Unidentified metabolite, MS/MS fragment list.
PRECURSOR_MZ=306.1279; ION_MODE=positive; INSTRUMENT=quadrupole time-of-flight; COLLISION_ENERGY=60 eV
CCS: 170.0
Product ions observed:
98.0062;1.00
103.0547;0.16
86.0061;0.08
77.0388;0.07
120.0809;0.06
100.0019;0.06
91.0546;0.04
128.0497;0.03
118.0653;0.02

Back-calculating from [M+H]+, 306.1279 - 1.0073 yields a neutral mass of 305.1206 Da.
Elemental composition C15H19N3O2S (+2.7 ppm, RDBE 8), picked from 40 formulas within 10 ppm.
Given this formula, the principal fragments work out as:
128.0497 C9H6N+, loss of C6H14N2O2S
120.0809 C8H10N+, loss of C7H10N2O2S
103.0547 C8H7+, loss of C7H13N3O2S
98.0062 C4H4NS+, loss of C11H16N2O2
91.0546 C7H7+, loss of C8H13N3O2S; benzyl/tropylium
86.0061 C3H4NS+, loss of C12H16N2O2
77.0388 C6H5+, loss of C9H15N3O2S; phenyl
Cleavage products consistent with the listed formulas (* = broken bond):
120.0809 *NCC(*)c1ccccc1
103.0547 *CC(*)c1ccccc1
98.0062 *Cc1nccs1
91.0546 *C(*)c1ccccc1
Result: 1-(2-ethoxy-2-phenylethyl)-3-[(1,3-thiazol-2-yl)methyl]urea | C15H19N3O2S | CCOC(CNC(=O)NCc1nccs1)c1ccccc1
